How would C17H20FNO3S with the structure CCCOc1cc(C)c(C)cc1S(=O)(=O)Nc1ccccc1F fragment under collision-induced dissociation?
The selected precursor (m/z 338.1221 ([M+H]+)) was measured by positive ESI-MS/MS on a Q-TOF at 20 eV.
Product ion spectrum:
strong (>30%): 169.033
medium (5-30%): 110.041 [C6H5FN+] 122.073 [C8H10O+] 137.061 153.037 [C8H9OS+] 164.120 165.038 167.053 171.030 174.003 [C6H5FNO2S+] 181.069 185.027 [C8H9O3S+] 227.075 [C11H15O3S+] 296.076 [C14H15FNO3S+]
weak (<5%): 121.065 [C8H9O+] 126.036 141.037 147.081 149.061 209.064
